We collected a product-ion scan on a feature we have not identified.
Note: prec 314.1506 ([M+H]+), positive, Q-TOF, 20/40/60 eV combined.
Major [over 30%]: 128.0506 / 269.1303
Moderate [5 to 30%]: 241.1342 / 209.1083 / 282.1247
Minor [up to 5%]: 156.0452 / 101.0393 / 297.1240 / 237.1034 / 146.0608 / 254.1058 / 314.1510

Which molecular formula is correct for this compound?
C17H19N3O3
Structure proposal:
COCC1(C(N)=O)CCCN1C(=O)c1ccc2ccccc2n1
